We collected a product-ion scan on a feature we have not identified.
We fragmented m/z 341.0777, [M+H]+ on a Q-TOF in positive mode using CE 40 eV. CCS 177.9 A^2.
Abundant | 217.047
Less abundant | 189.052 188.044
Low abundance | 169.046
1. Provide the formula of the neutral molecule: C15H14F2N2O3S
2. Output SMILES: NS(=O)(=O)CCNC(=O)c1ccc(-c2ccc(F)cc2)cc1F
